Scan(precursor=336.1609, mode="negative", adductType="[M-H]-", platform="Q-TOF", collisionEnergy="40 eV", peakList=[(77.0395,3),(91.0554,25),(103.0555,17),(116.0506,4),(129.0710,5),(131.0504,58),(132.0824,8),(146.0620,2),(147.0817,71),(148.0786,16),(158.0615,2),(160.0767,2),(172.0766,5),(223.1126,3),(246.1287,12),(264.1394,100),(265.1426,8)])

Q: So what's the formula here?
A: C21H23NO3
Q: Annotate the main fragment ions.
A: 264.1394 C18H18NO-; 131.0504 C9H7O-; 91.0554 C7H7-
Q: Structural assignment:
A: c1ccc(C(=O)O)c(CCC(=O)NC2(c3ccccc3C)CCC2)c1
